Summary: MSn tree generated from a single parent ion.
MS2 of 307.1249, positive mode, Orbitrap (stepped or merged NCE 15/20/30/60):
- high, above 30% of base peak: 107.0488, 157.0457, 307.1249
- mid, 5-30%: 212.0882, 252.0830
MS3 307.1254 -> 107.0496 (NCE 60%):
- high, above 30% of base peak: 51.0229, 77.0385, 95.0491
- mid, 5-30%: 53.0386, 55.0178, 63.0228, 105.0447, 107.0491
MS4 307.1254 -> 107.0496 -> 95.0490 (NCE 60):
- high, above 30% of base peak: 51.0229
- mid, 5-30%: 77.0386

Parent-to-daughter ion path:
C16H17F2N2O2+ -(C9H10F2N2O)-> C7H7O+ -(C)-> C6H7O+
- Which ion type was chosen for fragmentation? [M+H]+
- Give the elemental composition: C16H16F2N2O2
- Structure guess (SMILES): FC(F)Oc1ccc(CN2CC(Oc3ccncc3)C2)cc1
